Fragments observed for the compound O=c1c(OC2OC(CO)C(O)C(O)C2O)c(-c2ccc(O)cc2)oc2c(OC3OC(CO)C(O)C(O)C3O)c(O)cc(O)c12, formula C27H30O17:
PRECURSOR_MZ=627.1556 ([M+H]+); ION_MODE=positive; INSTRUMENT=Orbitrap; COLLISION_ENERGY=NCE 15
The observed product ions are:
LARGE (over 30%) at m/z 465.1022.
MEDIUM (5 to 30%) at m/z 303.0498.
SMALL (up to 5%) at m/z 85.0278	145.0488.
